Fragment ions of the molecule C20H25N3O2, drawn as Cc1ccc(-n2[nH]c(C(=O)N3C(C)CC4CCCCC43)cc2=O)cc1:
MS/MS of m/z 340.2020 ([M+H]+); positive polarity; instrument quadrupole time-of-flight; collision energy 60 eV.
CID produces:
BEGIN PEAKS
(201.0666 100) C11H9N2O2+
(158.0481 12) C9H6N2O+
(146.0608 35)
(145.0765 9) C9H9N2+
(131.0707 3)
(130.0618 27)
(128.0499 6)
(118.0655 15) C8H8N+
(117.0576 3) C8H7N+
(116.0499 2)
(106.0657 15) C7H8N+
(104.0488 3) C7H6N+
(103.0546 12) C8H7+
(103.0419 3) C7H5N+
(91.0546 15) C7H7+
(81.0703 14) C6H9+
(79.0544 30) C6H7+
(77.0385 17) C6H5+
(68.0129 2) C3H2NO+
(67.0539 3) C5H7+
END PEAKS
CCS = 186.8
